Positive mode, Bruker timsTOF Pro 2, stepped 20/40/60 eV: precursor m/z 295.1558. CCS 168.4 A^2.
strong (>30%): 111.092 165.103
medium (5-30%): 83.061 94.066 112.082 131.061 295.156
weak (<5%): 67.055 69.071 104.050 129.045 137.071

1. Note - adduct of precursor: [M+H]+
2. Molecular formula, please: C17H18N4O
3. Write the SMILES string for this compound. N#Cc1ccccc1N1CC(c2nc(C3CCCC3)no2)C1
